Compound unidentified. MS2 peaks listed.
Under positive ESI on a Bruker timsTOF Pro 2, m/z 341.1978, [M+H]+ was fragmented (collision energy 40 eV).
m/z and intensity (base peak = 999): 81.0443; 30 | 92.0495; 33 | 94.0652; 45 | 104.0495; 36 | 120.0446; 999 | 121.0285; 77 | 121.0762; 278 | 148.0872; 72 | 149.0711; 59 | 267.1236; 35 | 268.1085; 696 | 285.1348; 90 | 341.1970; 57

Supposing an [M+H]+ ion, M works out to 341.1978 - 1.0073 = 340.1905 Da.
Neutral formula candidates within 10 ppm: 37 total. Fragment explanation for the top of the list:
C16H25FN4O3 -1.6 ppm, 65%
C19H24N4O2 +1.8 ppm, 97%
C17H29N2O3P -3.1 ppm, 62%
C12H21FN10O +6.3 ppm, 64%
C16H28N4O2S -8.2 ppm, 65%
The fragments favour C19H24N4O2 (+1.8 ppm; RDBE 10).
How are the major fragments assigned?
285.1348 C15H17N4O2+, loss of C4H8
268.1085 C15H14N3O2+, loss of C4H11N
149.0711 C8H9N2O+, loss of C11H16N2O
148.0872 C8H10N3+, loss of C11H15NO2
121.0762 C7H9N2+, loss of C12H16N2O2
120.0446 C7H6NO+, loss of C12H19N3O
94.0652 C6H8N+, loss of C13H17N3O2
Match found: C19H24N4O2 / CCC(C)NC(=O)c1ccc(NC(=O)C2CCn3cncc3C2)cc1
